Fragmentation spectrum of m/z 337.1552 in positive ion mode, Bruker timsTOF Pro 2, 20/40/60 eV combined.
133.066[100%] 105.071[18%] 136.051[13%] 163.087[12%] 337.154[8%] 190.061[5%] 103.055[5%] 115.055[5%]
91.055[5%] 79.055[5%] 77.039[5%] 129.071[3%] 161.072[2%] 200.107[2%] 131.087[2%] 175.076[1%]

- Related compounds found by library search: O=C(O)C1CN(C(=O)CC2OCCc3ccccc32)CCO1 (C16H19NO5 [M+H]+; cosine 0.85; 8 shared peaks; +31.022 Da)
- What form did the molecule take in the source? [M+H]+
- Neutral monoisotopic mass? 336.1474
- Formula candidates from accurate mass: C20H20N2O3 (+1.6 ppm), C8H23F2N6O4P (-2.2 ppm), C16H24F3O2P (+3.9 ppm), C18H19F3N2O (+8.9 ppm); 51 CHNOPSFCl formulas within 10 ppm
- Determine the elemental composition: C20H20N2O3
- Which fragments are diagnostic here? 91.055 = benzyl/tropylium, 77.039 = phenyl
- Give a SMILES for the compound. C1(CC(=O)Nc2ccc3c(c2)CCC(=O)N3)OCCc2ccccc21
- Assigned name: 2-(3,4-dihydro-1H-2-benzopyran-1-yl)-N-(2-oxo-1,2,3,4-tetrahydroquinolin-6-yl)acetamide
